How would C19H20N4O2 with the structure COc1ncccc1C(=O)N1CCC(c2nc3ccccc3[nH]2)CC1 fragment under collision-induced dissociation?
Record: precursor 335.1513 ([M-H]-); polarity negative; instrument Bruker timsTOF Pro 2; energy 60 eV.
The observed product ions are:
198.104:41 183.093:41 181.078:22 171.092:44 170.073:19 169.077:34 157.077:39 156.070:68 155.062:10 154.053:11 145.040:12 143.062:100 119.025:10 117.046:20 94.030:62 78.034:14
CCS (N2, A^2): 187.6
